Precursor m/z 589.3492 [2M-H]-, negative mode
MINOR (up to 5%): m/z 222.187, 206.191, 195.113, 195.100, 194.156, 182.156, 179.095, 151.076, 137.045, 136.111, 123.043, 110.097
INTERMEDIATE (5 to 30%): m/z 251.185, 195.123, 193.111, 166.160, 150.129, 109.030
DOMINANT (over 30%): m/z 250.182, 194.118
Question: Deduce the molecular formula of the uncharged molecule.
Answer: C16H25NO4
Question: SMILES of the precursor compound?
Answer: c1(C(=O)N(CC(C)C)CC(C)(C)C)cc(C)c(C(=O)O)o1
Question: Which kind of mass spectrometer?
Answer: Bruker timsTOF Pro 2
Question: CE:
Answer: 60 eV
Question: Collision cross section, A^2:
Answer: 244.2
